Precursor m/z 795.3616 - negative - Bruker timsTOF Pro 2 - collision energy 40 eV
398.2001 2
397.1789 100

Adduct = [2M-H]-
Formula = C23H22N6O
Fragments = 397.1789 C23H21N6O-
